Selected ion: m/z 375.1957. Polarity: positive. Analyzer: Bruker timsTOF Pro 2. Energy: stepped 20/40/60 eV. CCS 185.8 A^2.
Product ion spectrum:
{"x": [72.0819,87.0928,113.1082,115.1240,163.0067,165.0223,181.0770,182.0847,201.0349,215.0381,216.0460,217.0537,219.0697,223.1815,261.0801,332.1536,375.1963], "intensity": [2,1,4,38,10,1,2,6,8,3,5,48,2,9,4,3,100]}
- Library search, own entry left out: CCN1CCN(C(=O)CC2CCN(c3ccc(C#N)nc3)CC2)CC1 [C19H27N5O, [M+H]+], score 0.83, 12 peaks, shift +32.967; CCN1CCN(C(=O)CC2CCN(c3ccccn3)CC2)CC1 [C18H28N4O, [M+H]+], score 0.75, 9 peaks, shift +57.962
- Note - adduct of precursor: [M+H]+
- Neutral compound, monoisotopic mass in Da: 374.1873
- Formulas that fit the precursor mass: C13H26F4N6S (+2.3 ppm), C20H27ClN4O (+2.9 ppm), C12H31ClN6O3S (+4.6 ppm), C11H31N6O4PS (+5.1 ppm), C22H30O3S (-8.4 ppm); 70 CHNOPSFCl formulas within 10 ppm
- Give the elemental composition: C20H27ClN4O
- Assigned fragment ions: 217.0537 C12H10ClN2+; 163.0067 C8H4ClN2+; 115.1240 C6H15N2+
- Compound: 3-chloro-2-{4-[2-(4-ethylpiperazin-1-yl)-2-oxoethyl]piperidin-1-yl}benzonitrile
- Compound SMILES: CCN1CCN(C(=O)CC2CCN(c3c(Cl)cccc3C#N)CC2)CC1
